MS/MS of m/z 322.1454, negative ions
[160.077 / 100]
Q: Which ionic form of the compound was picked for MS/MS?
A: [M-H]-
Q: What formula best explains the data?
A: C20H21NO3
Q: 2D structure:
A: CC(CNC(=O)c1cccc2c1CCC2)(C(=O)O)c1ccccc1
Q: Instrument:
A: Bruker timsTOF Pro 2
Q: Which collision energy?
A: 20 eV
Q: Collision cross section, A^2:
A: 254.2
